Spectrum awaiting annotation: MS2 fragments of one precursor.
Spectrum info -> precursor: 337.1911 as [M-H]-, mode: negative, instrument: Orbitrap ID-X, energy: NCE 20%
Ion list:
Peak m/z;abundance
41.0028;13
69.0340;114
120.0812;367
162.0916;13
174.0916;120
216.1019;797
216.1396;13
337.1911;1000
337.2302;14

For [M-H]- the neutral molecule weighs 337.1911 + 1.0073 = 338.1984.
How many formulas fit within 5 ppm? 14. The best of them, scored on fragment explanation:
C11H24F2N8O2 -1.9 ppm, 91%
C21H26N2O2 -3.1 ppm, 99%
C12H28FN6O2P -3.4 ppm, 91%
Fragments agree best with C21H26N2O2, which has 10 rings plus double bonds and a -3.1 ppm error.
Fragment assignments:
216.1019 C13H14NO2-, loss of C8H11N
174.0916 C11H12NO-, loss of C10H13NO
120.0812 C8H10N-, loss of C13H15NO2
69.0340 C4H5O-, loss of C17H20N2O
In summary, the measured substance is Cc1ccc(NC(=O)CCCC(=O)Nc2ccc(C)c(C)c2)cc1C, of composition C21H26N2O2.
